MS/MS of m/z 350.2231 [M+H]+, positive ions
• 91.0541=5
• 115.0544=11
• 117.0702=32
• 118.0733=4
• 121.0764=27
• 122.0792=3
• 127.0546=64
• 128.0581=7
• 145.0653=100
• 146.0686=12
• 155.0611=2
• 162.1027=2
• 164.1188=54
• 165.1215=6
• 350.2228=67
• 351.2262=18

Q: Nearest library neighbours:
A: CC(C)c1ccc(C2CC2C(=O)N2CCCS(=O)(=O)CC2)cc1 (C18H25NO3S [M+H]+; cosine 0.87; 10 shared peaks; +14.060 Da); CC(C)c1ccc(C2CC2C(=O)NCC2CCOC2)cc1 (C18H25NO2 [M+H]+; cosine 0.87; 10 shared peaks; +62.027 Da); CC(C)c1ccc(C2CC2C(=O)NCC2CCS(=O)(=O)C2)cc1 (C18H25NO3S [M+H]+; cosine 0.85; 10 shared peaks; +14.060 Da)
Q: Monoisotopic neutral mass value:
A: 349.2154
Q: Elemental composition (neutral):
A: C22H27N3O
Q: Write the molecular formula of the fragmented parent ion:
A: C22H28N3O+
Q: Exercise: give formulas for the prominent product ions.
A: 164.1188 C9H14N3+; 145.0653 C10H9O+; 127.0546 C10H7+; 121.0764 C7H9N2+; 117.0702 C9H9+; 115.0544 C9H7+; 91.0541 C7H7+
Q: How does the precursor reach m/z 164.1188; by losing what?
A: C13H14O
Q: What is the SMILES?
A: CC(C)c1ccc(C2CC2C(=O)N2CCN(c3ccccn3)CC2)cc1
Q: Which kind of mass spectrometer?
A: Bruker timsTOF Pro 2
Q: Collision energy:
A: 20/40/60 eV combined
Q: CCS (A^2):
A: 188.7
